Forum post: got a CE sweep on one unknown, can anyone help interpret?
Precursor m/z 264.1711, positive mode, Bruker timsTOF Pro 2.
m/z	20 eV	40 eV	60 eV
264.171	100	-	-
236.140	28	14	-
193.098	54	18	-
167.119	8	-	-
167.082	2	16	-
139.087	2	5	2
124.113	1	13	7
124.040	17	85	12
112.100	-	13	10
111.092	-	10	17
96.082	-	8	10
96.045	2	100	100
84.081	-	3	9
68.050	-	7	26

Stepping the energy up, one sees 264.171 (C14H22N3O2+) lose its lead to 96.045 (C5H6NO+).
Adduct: [M+H]+
Fragments: 236.140 C12H18N3O2+; 193.098 C10H13N2O2+; 167.082 C8H11N2O2+; 124.113 C8H14N+; 124.040 C6H6NO2+; 112.100 C6H12N2+; 111.092 C6H11N2+; 96.045 C5H6NO+
Formula: C14H21N3O2
Smiles: Cc1nc(C)c(C(=O)N2CCC(N3CCCC3)C2)o1
